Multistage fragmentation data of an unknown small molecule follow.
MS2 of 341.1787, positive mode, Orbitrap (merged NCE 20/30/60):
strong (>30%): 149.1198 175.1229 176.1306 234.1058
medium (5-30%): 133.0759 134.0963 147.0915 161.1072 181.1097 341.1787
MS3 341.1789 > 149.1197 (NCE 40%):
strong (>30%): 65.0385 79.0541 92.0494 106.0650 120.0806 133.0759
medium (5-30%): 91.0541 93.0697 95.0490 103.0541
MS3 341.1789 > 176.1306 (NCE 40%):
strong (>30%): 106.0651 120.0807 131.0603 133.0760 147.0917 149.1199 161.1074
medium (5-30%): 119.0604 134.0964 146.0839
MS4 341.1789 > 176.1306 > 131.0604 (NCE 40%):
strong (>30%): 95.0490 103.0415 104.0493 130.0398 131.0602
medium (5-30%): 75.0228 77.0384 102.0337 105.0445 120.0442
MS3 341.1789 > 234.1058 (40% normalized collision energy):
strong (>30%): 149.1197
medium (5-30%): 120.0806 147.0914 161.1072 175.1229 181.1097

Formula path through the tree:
C19H25N4S+ -(C9H10N3S)-> C10H15N+
C19H25N4S+ -(C8H9N2S)-> C11H16N2+ -(C3H9)-> C8H7N2+
C19H25N4S+ -(C7H9N)-> C12H16N3S+
Adduct	[M+H]+
Formula	C19H24N4S
Smiles	N(N=Cc1ccc(N(CC)CC)cc1)C(=S)NCc1ccccc1
